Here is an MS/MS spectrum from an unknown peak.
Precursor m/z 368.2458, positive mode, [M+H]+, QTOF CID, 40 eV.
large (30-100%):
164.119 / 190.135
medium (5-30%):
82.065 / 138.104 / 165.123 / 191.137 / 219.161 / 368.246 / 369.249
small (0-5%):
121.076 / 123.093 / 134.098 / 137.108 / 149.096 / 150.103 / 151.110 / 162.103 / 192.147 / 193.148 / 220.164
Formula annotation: C21H29N5O. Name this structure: N-(2-ethylphenyl)-2-{4-[2-(propan-2-yl)pyrimidin-4-yl]piperazin-1-yl}acetamide. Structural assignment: CCc1ccccc1NC(=O)CN1CCN(c2ccnc(C(C)C)n2)CC1.
